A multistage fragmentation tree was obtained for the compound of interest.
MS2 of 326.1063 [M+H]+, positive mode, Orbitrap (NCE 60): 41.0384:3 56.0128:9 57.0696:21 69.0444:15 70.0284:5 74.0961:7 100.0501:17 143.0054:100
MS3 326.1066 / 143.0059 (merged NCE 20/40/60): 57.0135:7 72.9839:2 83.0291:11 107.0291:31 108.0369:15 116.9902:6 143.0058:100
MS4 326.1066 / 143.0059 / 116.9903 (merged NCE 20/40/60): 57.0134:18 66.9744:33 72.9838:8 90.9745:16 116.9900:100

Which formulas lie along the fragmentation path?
C15H18ClFN3O2+, minus C8H13N3O2 gives C7H5ClF+, minus C2H2 gives C5H3ClF+
Question: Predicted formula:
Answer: C15H17ClFN3O2
Question: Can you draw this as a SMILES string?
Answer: O=C(Cc1noc(Cc2ccc(F)cc2Cl)n1)NCCCC
